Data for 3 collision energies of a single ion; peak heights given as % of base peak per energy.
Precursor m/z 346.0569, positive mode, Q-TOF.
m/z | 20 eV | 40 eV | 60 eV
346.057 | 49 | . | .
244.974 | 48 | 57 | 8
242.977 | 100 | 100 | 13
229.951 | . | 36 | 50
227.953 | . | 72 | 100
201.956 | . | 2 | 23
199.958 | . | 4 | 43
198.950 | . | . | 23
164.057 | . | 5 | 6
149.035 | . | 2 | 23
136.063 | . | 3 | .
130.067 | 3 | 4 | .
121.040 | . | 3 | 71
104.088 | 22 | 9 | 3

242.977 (C8H8BrN2O2+) rules the low-energy spectrum, and 227.953 (C7H5BrN2O2+) rules the high-energy one.
1. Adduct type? [M+H]+
2. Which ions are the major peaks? 242.977 C8H8BrN2O2+, 227.953 C7H5BrN2O2+, 199.958 C6H5BrN2O+, 198.950 C6H4BrN2O+, 104.088 C5H11FN+
3. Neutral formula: C13H17BrFN3O2
4. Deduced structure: COc1ncc(NC(=O)N2CCC(CF)C2)c(C)c1Br
